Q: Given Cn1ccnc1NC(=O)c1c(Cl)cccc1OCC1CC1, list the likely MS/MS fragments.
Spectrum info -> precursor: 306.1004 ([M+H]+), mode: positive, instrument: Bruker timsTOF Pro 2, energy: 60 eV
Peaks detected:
**Intermediate (5-30%)** 72.985; 81.046; 96.056; 110.072; 111.000; 124.052; 125.016; 138.996; 200.082
**Dominant (above 30% of base peak)** 98.072; 99.000; 154.990
Ion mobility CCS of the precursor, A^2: 168.3
